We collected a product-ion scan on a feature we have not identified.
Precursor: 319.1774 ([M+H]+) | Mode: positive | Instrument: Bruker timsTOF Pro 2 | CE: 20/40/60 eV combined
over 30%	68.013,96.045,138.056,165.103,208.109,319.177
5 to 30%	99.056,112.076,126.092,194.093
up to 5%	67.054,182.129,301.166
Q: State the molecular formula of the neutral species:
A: C16H22N4O3
Q: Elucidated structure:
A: CCc1noc(C)c1C(=O)NC1CCC(Cc2nnc(C)o2)C1
Q: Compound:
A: 3-ethyl-5-methyl-N-[(1S,3R)-3-[(5-methyl-1,3,4-oxadiazol-2-yl)methyl]cyclopentyl]-1,2-oxazole-4-carboxamide
